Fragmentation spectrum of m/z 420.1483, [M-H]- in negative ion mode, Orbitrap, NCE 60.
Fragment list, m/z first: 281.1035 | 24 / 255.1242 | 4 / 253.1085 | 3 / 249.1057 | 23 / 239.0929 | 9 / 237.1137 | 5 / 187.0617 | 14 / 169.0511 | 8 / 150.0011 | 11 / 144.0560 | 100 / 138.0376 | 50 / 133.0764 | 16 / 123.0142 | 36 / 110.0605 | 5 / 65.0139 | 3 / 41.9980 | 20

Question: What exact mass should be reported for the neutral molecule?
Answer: 421.1572
Question: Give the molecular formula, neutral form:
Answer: C22H23N5O2S
Question: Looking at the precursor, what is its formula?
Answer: C22H22N5O2S-
Question: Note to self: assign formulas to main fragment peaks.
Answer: 281.1035 C15H13N4O2-; 138.0376 C7H8NS-; 123.0142 C6H5NS-
Question: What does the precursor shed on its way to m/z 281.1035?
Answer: C7H9NS
Question: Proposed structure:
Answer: O=C(Nc1cccc(SC)c1)C1CCN(C(=O)c2cc(-c3ccncc3)n[nH]2)CC1
Question: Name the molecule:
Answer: N-[3-(METHYLSULFANYL)PHENYL]-1-[5-(PYRIDIN-4-YL)-1H-PYRAZOLE-3-CARBONYL]PIPERIDINE-4-CARBOXAMIDE
